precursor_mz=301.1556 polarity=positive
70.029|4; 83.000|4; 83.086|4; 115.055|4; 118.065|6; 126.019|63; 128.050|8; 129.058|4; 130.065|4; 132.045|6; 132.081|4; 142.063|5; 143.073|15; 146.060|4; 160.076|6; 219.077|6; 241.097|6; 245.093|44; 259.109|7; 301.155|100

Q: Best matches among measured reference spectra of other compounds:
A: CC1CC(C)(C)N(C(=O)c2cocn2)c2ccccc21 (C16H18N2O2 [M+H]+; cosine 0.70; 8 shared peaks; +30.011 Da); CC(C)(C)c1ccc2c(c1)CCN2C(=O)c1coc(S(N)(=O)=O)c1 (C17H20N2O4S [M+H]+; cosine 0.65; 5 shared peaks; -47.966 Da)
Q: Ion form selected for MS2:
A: [M+H]+
Q: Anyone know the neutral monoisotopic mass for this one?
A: 300.1474
Q: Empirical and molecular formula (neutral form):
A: C17H20N2O3
Q: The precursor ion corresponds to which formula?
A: C17H21N2O3+
Q: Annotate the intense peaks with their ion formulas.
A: 259.109 C14H15N2O3+; 245.093 C13H13N2O3+; 219.077 C11H11N2O3+; 160.076 C10H10NO+; 143.073 C10H9N+; 128.050 C9H6N+; 126.019 C5H4NO3+; 118.065 C8H8N+
Q: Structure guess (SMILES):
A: O(C)c1cc(C(=O)N2c3ccccc3C(C)(C)CC2C)on1
Q: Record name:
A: 1-(3-methoxy-1,2-oxazole-5-carbonyl)-2,4,4-trimethyl-1,2,3,4-tetrahydroquinoline
Q: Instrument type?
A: Bruker timsTOF Pro 2
Q: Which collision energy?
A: 20/40/60 eV combined
Q: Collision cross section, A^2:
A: 167.1
